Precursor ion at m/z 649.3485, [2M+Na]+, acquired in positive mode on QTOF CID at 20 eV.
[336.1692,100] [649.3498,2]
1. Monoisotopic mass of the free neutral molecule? 313.1790
2. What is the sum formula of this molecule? C18H23N3O2
3. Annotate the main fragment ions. 336.1692 C18H23N3NaO2+
